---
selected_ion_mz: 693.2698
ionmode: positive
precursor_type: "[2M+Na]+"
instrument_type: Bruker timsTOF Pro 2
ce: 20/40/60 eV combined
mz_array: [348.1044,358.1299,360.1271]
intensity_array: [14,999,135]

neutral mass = 335.1401
formula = C17H22ClN3O2
